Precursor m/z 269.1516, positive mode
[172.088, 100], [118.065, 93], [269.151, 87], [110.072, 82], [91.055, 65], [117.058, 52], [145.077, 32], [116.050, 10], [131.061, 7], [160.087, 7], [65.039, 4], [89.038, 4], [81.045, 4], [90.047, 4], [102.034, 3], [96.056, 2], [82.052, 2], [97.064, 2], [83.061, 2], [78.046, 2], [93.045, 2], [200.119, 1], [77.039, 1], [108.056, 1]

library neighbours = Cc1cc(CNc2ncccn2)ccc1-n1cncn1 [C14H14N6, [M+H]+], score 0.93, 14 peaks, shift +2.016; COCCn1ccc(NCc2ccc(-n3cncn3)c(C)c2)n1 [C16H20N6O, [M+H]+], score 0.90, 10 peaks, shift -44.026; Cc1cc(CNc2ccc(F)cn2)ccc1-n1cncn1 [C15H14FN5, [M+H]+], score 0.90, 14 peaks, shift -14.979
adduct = [M+H]+
neutral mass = 268.1436
candidate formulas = C11H25FN2S2 (0.0 ppm), C14H16N6 (+2.5 ppm), C13H20F4O (-2.6 ppm), C13H21ClN4 (-4.3 ppm); 17 CHNOPSFCl formulas within 10 ppm
formula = C14H16N6
diagnostic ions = 91.055 = benzyl/tropylium
smiles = Cc1cc(CNc2ccn(C)n2)ccc1-n1cncn1
instrument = Bruker timsTOF Pro 2
collision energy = 20/40/60 eV combined
ccs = 162.9
